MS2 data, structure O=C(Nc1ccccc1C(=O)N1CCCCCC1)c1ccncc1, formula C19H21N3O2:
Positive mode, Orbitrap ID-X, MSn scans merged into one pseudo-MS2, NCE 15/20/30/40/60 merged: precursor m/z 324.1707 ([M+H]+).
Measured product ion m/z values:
    51.023   2% C4H3+
    55.054   7% C4H7+
    78.034   7% C5H4N+
    79.042   14% C5H5N+
    80.049   5% C5H6N+
    90.034   8% C6H4N+
    100.112   24% C6H14N+
    105.045   3% C6H5N2+
    106.029   6% C6H4NO+
    115.054   2%
    146.024   19% C8H4NO2+
    179.060   2% C12H7N2+
    197.071   20% C12H9N2O+
    225.066   100% C13H9N2O2+
    324.171   26% C19H22N3O2+
